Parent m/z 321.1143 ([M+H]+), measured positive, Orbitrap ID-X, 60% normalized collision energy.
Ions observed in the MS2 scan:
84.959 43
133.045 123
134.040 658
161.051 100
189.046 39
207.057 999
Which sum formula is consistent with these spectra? C18H13FN4O
State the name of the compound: 5-[3-(4-fluorophenyl)-1H-pyrazol-5-yl]-3-(2-methylphenyl)-1,2,4-oxadiazole
Structure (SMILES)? Cc1ccccc1-c1noc(-c2cc(-c3ccc(F)cc3)n[nH]2)n1
